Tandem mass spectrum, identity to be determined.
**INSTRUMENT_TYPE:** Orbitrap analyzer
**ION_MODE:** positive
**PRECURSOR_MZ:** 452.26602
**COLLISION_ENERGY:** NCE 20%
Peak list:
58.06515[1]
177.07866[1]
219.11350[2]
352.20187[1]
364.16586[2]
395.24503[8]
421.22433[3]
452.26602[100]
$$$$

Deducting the [M+H]+ adduct from the precursor gives 452.26602 - 1.0073 = 451.2587 Da.
Of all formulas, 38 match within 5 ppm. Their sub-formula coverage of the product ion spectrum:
C16H35FN9O3P +0.6 ppm, 100%
C25H33N5O3 +0.9 ppm, 100%
C20H34ClN9O +2.8 ppm, 100%
C19H34N9O2P +3.2 ppm, 100%
Tie-break: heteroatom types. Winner C25H33N5O3 (+0.9 ppm, RDBE 12); runner-up C20H34ClN9O needs more element kinds.
With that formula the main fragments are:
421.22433 C24H29N4O3+, loss of methylamine (CH5N)
395.24503 C23H31N4O2+, loss of C2H3NO
Explained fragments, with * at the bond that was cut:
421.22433 *C(=O)N1N=C(c2ccc(N3CCN(C)CC3)cc2)c2cc(OC)c(OC)cc2CC1C
395.24503 *N1N=C(c2ccc(N3CCN(C)CC3)cc2)c2cc(OC)c(OC)cc2CC1C
Taken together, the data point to (rac)-BAY1238097 (C25H33N5O3; CNC(=O)N1N=C(c2ccc(N3CCN(C)CC3)cc2)c2cc(OC)c(OC)cc2CC1C).
